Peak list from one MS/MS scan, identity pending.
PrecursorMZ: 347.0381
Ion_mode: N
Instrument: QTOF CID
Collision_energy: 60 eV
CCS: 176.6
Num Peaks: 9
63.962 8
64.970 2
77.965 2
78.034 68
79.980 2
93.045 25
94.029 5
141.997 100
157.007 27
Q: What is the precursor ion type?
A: [M-H]-
Q: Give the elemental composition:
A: C12H16N2O6S2
Q: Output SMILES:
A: O=C(O)c1ccc(S(=O)(=O)NCC2CCS(=O)(=O)CC2)cn1
